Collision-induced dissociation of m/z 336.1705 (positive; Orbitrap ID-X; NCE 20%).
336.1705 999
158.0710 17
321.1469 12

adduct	[M+H]+
candidate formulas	C20H21N3O2 (-0.5 ppm), C17H25ClF3N (+1.4 ppm), C14H27Cl2N5 (-3.4 ppm), C9H23F2N5O6 (+4.7 ppm); 19 CHNOPSFCl formulas within 5 ppm
formula	C20H21N3O2
precursor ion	C20H22N3O2+
smiles	COc1cccc(C2CCN(c3ncnc4ccccc34)C2)c1OC
